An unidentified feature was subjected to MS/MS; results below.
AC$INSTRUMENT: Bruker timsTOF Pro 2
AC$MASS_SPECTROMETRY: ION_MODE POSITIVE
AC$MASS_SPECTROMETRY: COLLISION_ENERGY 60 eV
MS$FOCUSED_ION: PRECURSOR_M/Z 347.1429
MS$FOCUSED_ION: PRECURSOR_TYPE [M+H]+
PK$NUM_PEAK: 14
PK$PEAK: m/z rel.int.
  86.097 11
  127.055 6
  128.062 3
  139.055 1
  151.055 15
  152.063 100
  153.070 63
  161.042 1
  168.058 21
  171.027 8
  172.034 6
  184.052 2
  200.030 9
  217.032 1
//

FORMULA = C18H22N2O3S
SMILES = CN(C)C(=O)C(C)(C)NS(=O)(=O)c1ccccc1-c1ccccc1
